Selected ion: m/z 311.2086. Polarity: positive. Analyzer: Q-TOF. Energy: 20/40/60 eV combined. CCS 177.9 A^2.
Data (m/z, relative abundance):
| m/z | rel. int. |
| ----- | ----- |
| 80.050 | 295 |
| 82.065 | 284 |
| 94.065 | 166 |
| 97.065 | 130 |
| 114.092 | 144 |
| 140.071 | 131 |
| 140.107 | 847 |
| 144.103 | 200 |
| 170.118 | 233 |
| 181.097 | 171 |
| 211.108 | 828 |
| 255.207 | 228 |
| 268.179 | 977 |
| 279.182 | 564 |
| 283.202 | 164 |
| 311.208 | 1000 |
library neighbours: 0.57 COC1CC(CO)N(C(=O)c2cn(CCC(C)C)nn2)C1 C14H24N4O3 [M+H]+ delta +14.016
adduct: [M+H]+
neutral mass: 310.2005
formula: C15H26N4O3
fragments: 279.182 C14H23N4O2+, 144.103 C7H14NO2+, 94.065 C6H8N+, 82.065 C5H8N+, 80.050 C5H6N+
rdbe: 5
smiles: COCC1CC(OC)CN1C(=O)c1cn(CCC(C)C)nn1
